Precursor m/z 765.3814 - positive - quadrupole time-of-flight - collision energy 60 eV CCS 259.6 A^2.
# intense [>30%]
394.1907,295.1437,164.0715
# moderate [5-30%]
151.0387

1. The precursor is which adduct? [2M+Na]+
2. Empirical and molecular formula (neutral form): C19H25N5O3
3. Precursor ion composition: C38H50N10NaO6+
4. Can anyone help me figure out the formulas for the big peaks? 164.0715 C9H10NO2+
5. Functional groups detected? amide, methoxy, pyridine, pyrrolidine
6. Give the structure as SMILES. COc1cccc(CCC(=O)N2CCC(C3CC3)C2c2n[nH]c(=O)n2C)n1
